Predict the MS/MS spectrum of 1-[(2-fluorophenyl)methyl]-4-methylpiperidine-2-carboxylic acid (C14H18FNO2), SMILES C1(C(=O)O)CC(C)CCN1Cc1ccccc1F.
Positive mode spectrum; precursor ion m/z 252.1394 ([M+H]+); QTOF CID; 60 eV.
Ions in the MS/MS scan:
m/z  height  label
109.0450  100  C7H6F+
89.0388  5  C7H5+
83.0293  50
